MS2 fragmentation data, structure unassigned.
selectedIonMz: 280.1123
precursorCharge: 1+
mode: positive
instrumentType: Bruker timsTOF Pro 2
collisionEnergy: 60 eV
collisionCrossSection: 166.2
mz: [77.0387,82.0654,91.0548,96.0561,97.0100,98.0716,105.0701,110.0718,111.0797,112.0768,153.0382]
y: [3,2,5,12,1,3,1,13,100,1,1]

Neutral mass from [M+H]+: 280.1123 - 1.0073 = 279.1050 Da.
How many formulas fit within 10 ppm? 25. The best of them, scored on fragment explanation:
C10H18FN3O3S -1.0 ppm, 100%
C8H12F3N7O -1.9 ppm, 100%
C11H22NO3PS -2.8 ppm, 100%
C13H17N3O2S +3.1 ppm, 100%
C15H15F2NO2 -7.4 ppm, 100%
While C13H17N3O2S and C8H12F3N7O explain an equal share of the peaks, the assignment goes to C13H17N3O2S (+3.1 ppm, RDBE 7).
What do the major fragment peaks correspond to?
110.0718 C5H8N3+, loss of C8H10O2S
96.0561 C4H6N3+, loss of C9H12O2S
91.0548 C7H7+, loss of C6H11N3O2S
Substructures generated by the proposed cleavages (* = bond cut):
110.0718 *Cc1nnc(C)n1C
96.0561 *c1nnc(C)n1C
Identified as Cc1ccc(S(=O)(=O)Cc2nnc(C)n2C)cc1C (molecular formula C13H17N3O2S).
